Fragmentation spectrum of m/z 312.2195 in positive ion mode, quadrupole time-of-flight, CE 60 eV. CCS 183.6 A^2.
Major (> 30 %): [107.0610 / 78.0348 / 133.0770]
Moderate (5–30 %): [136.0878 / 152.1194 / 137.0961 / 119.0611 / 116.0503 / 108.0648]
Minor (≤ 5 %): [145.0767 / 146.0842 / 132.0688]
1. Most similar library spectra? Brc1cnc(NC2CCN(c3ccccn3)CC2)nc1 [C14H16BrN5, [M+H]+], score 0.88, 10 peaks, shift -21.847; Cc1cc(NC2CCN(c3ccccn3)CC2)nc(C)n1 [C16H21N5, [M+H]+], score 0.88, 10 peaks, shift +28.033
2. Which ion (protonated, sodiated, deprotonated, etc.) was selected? [M+H]+
3. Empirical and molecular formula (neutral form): C18H25N5
4. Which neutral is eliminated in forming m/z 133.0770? C10H17N3
5. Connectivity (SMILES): Cc1cc(NC2CCN(c3ccccn3)CC2)nc(C(C)C)n1
